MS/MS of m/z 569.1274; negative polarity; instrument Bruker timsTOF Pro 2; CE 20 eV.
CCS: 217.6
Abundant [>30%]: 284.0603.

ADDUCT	[2M-H]-
FORMULA	C12H15NO5S
FRAGMENTS	284.0603 C12H14NO5S-
SMILES	CC(C(=O)O)N(C)S(=O)(=O)c1ccc2c(c1)CCO2
